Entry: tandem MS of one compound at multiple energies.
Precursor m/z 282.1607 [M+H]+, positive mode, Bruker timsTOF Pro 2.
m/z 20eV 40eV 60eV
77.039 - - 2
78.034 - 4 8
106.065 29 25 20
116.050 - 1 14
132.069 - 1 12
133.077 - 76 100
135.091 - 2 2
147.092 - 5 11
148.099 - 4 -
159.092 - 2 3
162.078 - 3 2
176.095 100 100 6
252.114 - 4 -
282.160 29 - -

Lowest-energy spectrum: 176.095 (C10H12N2O+) on top. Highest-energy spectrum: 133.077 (C8H9N2+) on top.
Q: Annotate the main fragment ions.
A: 176.095 C10H12N2O+, 147.092 C9H11N2+, 133.077 C8H9N2+, 132.069 C8H8N2+, 116.050 C8H6N+, 106.065 C7H8N+
Q: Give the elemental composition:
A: C17H19N3O
Q: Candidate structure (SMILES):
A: CC(Nc1ccc2c(c1)CCC(=O)N2C)c1ccccn1
